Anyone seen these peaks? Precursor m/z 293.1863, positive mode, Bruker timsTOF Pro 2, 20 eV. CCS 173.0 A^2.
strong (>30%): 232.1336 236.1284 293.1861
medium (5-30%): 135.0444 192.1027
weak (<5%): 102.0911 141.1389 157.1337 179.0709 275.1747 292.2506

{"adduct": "[M+H]+", "formula": "C16H24N2O3", "fragments": "236.1284 C13H18NO3+, 232.1336 C14H18NO2+, 135.0444 C8H7O2+", "smiles": "COc1cccc(C(=O)N2CC(C)N(CCO)C(C)C2)c1", "name": "2-[(2R,6S)-4-(3-methoxybenzoyl)-2,6-dimethylpiperazin-1-yl]ethan-1-ol"}
